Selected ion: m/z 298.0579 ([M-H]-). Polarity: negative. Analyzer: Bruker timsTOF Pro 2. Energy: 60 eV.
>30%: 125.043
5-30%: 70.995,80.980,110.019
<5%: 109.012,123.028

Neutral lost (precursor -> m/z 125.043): C6H7NO3S
What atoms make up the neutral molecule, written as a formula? C13H17NO3S2
Structure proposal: CCc1sc(C(=O)NC2(C(=O)O)CCSC2)cc1C
